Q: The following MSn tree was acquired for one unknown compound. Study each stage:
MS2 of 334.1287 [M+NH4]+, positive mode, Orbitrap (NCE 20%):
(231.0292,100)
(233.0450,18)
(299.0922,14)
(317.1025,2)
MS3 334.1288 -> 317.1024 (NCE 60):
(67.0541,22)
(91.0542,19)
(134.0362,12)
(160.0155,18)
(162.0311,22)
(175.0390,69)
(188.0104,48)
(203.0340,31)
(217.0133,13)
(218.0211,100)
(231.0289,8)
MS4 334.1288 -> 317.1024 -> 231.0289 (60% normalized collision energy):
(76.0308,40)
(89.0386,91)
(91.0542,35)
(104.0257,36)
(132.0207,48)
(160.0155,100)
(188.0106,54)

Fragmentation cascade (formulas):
C17H20NO6+ -(H3N)-> C17H17O6+ -(C5H10O)-> C12H7O5+
1. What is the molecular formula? C17H16O6
2. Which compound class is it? Coumarins and derivatives / Furanocoumarins
3. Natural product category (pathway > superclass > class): Shikimates and Phenylpropanoids / Coumarins
4. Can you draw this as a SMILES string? C=C(C)C(O)COc1c2ccoc2c(OC)c2oc(=O)ccc12
5. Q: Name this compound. Apaensin
6. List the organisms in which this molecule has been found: Angelica dahurica
